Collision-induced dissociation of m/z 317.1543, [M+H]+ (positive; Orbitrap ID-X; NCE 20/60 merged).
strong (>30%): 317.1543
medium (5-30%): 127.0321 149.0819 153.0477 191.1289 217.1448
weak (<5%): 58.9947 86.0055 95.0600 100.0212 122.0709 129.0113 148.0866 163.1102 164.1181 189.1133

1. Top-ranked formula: C15H20N6S
2. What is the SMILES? c1cc(N2CCN(c3nccs3)CC2)nc(N2CCCC2)n1
3. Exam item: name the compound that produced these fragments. 2-(pyrrolidin-1-yl)-4-[4-(1,3-thiazol-2-yl)piperazin-1-yl]pyrimidine
